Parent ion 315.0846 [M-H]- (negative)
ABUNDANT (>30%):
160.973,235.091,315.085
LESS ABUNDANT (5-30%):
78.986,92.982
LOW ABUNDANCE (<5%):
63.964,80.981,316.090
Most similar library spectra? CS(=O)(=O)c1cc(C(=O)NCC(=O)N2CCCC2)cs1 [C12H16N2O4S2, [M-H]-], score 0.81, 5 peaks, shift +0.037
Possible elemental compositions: C13H20N2O3S2 (+1.1 ppm), C21H13FO2 (+6.1 ppm), C13H14F6O2 (+6.6 ppm), C11H17FN6S2 (-6.8 ppm); 65 CHNOPSFCl formulas within 10 ppm
Neutral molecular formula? C13H20N2O3S2
For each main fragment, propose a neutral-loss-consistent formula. 235.091 C12H15N2OS-; 160.973 C5H5O2S2-; 78.986 CH3O2S-
What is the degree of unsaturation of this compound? 5
Which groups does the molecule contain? amide, sulfone, secondary amine, thiophene
Output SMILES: CS(=O)(=O)c1ccc(CNC(=O)C2CCCCCN2)s1
Instrument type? Bruker timsTOF Pro 2
Which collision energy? stepped 20/40/60 eV
CCS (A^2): 177.5
